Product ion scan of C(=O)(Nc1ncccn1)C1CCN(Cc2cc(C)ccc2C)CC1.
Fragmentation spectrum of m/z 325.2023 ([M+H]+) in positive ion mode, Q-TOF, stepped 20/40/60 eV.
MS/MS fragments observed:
m/z 77.0396   2 / 91.0552   15 / 103.0551   4 / 104.0624   4 / 115.0550   2 / 117.0706   5 / 119.0863   100 / 214.1347   2 / 230.1549   45 / 325.2026   66
Ion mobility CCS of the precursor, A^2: 180.9
